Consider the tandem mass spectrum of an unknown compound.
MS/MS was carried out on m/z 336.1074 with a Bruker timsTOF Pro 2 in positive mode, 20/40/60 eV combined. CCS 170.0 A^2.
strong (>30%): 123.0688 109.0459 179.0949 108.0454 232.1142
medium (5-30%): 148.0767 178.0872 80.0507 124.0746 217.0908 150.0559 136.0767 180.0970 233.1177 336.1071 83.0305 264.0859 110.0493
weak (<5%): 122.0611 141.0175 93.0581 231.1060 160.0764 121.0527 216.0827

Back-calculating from [M+H]+, 336.1074 - 1.0073 yields a neutral mass of 335.1001 Da.
formula_candidates=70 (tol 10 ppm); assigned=C17H18FNO3S; error=+2.9 ppm; rdbe=9
What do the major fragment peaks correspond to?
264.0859 C14H15FNOS+, loss of C3H4O2
141.0175 C7H6FS+, loss of C10H13NO3
109.0459 C7H6F+, loss of C10H13NO3S; fluorobenzyl
Record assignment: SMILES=COc1ccccc1NC(=O)C(C)S(=O)Cc1ccccc1F; formula=C17H18FNO3S
